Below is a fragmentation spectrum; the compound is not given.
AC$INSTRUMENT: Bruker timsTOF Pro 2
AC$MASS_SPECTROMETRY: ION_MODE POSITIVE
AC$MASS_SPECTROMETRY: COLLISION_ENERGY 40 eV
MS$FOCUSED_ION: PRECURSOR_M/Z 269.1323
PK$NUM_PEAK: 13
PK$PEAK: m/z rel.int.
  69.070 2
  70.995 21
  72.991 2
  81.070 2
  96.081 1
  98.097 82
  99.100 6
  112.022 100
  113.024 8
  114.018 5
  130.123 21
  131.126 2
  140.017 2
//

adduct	[M+H]+
formula	C13H20N2O2S
smiles	COCC1CCN(C(=O)Cc2csc(C)n2)CC1
